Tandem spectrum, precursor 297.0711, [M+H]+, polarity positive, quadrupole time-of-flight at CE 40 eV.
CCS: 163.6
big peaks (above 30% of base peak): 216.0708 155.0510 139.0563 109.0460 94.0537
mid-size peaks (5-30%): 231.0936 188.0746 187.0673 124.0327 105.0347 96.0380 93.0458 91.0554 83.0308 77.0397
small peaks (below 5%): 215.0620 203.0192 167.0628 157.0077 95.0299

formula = C13H13FN2O3S
smiles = Fc1c(OC)ccc(S(=O)(=O)Nc2ccccn2)c1C
